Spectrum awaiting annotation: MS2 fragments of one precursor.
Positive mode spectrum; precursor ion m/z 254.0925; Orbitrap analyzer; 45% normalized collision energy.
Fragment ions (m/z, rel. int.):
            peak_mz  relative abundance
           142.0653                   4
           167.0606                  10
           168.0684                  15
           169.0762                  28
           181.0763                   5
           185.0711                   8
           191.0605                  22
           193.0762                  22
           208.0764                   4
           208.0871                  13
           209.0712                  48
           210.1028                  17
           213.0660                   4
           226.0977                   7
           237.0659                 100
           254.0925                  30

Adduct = [M+H]+
Precursor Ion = C14H12N3O2+
Neutral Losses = H3N (ammonia) to 237.0659
Formula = C14H11N3O2
Rdbe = 11
Smiles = Cc1nn(-c2ccccc2)c2ncc(C(=O)O)cc12
Name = 3-methyl-1-phenyl-1H-pyrazolo[3,4-b]pyridine-5-carboxylic acid
